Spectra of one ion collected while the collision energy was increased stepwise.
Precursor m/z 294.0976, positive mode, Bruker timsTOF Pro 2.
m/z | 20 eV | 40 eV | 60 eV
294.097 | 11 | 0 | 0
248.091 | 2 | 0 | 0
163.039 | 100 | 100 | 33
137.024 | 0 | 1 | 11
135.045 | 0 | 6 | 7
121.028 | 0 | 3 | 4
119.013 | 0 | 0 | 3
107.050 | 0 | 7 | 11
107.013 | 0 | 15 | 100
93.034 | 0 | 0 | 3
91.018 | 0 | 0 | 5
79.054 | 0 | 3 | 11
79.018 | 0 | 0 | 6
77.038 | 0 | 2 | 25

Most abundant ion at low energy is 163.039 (C9H7O3+); at high energy it is 107.013 (C6H3O2+).
The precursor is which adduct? [M+H]+. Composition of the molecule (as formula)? C14H15NO6. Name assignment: 4-(2,3-dihydro-1,4-benzodioxine-5-carbonyl)morpholine-2-carboxylic acid. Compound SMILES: O=C(O)C1CN(C(=O)c2cccc3c2OCCO3)CCO1.
